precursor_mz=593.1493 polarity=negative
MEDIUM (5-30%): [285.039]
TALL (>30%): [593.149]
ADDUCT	[M-H]-
FORMULA	C27H30O15
NP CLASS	Shikimates and Phenylpropanoids / Flavonoids / Flavonols
GROUPS	phenol, alcohol, glycoside, benzene ring
NAME	Nicotiflorin
SMILES	CC1OC(OCC2OC(Oc3c(-c4ccc(O)cc4)oc4cc(O)cc(O)c4c3=O)C(O)C(O)C2O)C(O)C(O)C1O
INSTRUMENT	Orbitrap ID-X
COLLISION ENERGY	NCE 20
